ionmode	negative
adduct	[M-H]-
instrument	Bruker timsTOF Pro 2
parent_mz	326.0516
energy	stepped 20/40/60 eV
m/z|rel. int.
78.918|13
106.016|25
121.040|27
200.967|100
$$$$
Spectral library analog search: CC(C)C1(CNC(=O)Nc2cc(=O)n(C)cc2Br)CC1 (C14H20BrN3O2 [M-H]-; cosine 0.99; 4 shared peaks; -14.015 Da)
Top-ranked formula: C13H18BrN3O2
Fragment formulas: 200.967 C6H6BrN2O-, 121.040 C6H5N2O-, 78.918 Br-
Indicative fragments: 78.918 = bromide
Which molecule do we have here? 1-(5-bromo-1-methyl-2-oxo-1,2-dihydropyridin-4-yl)-3-(1-cyclobutylethyl)urea
Tentative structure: CC(NC(=O)Nc1cc(=O)n(C)cc1Br)C1CCC1
